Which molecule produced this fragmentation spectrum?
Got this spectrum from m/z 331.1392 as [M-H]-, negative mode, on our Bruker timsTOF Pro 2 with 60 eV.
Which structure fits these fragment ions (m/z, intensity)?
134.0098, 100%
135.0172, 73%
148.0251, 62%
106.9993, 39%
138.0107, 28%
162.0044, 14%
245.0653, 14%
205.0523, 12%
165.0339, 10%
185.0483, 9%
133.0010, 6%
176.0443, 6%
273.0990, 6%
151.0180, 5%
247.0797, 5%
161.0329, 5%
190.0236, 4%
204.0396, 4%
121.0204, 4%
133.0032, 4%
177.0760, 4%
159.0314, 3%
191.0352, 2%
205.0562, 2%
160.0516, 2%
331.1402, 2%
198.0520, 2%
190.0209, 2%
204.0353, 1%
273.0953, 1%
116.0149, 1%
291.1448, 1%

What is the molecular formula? C14H19F3N4O2. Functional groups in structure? amide; tertiary amine; piperazine; imidazole; trifluoromethyl. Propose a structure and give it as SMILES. O=C(c1nc[nH]c1C(F)(F)F)N1CCN(C2CCOCC2)CC1.
